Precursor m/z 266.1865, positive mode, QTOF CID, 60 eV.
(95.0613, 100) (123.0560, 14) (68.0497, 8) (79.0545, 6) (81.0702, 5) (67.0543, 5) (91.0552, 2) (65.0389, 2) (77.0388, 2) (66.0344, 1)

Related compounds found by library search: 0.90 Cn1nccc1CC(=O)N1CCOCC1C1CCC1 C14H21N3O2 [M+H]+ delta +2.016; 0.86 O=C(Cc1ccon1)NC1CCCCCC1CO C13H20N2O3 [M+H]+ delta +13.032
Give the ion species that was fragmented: [M+H]+
State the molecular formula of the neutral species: C14H23N3O2
Which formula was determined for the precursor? C14H24N3O2+
Neutral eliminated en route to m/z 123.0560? C8H17NO
Structure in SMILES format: CC(C)C1OCCC1CNC(=O)Cc1cnn(C)c1
